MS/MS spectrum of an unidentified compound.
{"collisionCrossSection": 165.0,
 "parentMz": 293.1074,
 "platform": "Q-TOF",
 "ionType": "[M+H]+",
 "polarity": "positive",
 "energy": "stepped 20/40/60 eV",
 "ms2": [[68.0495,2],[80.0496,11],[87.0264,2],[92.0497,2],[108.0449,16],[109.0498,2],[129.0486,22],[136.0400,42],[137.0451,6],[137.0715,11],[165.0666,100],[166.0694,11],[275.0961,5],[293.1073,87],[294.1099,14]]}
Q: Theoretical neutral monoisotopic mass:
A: 292.0994
Q: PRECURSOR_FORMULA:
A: C13H17N4O2S+
Q: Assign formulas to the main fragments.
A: 165.0666 C8H9N2O2+; 136.0400 C7H6NO2+; 129.0486 C5H9N2S+
Q: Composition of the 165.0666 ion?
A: C8H9N2O2+
Q: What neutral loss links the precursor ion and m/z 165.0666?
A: C5H8N2S
Q: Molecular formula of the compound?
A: C13H16N4O2S
Q: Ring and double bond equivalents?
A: 8
Q: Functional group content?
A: amide; thiazole
Q: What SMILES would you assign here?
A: Cc1nc(NC(=O)c2c(C)c(C)nn(C)c2=O)sc1C
